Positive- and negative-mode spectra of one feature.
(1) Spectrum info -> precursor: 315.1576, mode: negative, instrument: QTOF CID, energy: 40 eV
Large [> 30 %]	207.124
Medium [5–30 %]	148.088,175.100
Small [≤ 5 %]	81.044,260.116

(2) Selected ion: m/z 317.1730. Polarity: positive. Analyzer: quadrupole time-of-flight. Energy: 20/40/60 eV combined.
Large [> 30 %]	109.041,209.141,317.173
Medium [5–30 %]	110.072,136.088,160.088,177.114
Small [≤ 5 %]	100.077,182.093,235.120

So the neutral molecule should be 316.1649 from 315.1576 as [M-H]-, 316.1657 from 317.1730 as [M+H]+.
Candidate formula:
C15H20N6O2
Major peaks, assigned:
from the [M+H]+ precursor, 209.141 C10H17N4O+, 160.088 C9H10N3+, 136.088 C7H10N3+, 110.072 C5H8N3+, 109.041 C5H5N2O+
SMILES:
C1(c2n[nH]c(C3CC(OC)CN3C(=O)c3cn[nH]c3C)n2)CC1
